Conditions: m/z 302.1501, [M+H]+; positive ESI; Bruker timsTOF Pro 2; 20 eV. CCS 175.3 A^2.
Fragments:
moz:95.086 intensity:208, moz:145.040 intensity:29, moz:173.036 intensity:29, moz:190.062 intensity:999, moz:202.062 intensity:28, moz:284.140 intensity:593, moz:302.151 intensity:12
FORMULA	C16H19N3O3
SMILES	O=C(NCC1(O)CCCCC1)c1nc2ccccc2c(=O)[nH]1
